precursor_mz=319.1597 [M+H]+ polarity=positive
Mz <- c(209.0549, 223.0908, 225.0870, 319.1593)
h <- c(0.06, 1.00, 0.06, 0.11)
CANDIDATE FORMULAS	C13H23FN4O2S (-0.5 ppm), C16H22N4OS (+3.1 ppm), C13H18N8O2 (-9.0 ppm); 33 CHNOPSFCl formulas within 10 ppm
FORMULA	C16H22N4OS
PRECURSOR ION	C16H23N4OS+
SMILES	Cc1cc(C)n(CC2CCCCN2C(=O)c2csc(C)n2)n1
NAME	2-[(3,5-dimethyl-1H-pyrazol-1-yl)methyl]-1-(2-methyl-1,3-thiazole-4-carbonyl)piperidine
INSTRUMENT	Bruker timsTOF Pro 2
COLLISION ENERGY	20 eV
CCS	175.2
